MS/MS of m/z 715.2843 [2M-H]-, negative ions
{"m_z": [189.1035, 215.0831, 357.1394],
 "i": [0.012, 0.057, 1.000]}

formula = C18H22N4O2S
name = 1-[1-hydroxy-3-(1H-indol-3-yl)propan-2-yl]-3-(5-propyl-1,3-thiazol-2-yl)urea
smiles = CCCc1cnc(NC(=O)NC(CO)Cc2c[nH]c3ccccc23)s1
instrument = Bruker timsTOF Pro 2
collision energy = 20 eV
ccs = 258.8
